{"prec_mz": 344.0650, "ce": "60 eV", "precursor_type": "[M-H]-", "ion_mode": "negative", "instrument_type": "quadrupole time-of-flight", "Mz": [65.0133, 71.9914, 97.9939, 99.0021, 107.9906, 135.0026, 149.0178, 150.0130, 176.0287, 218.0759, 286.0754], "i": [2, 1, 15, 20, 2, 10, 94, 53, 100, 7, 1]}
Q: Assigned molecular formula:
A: C15H15N5OS2
Q: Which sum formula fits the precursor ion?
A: C15H14N5OS2-
Q: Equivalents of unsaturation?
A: 11
Q: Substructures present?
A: amide, piperidine, thiophene, thiazole, pyrimidine
Q: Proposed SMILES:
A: C(=O)(Nc1nccs1)C1CCCN(c2ncnc3sccc23)C1
